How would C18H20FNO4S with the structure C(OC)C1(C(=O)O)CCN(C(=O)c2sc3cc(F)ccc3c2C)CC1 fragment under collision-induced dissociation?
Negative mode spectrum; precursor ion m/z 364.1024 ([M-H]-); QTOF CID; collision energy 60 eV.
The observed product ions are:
mz_array <- c(119.030, 133.046, 145.012, 164.010, 165.018, 268.081)
intensity_array <- c(17, 8, 31, 54, 100, 17)
ion <- c(NA, NA, "C9H5S-", "C9H5FS-", "C9H6FS-", NA)
CCS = 190.4
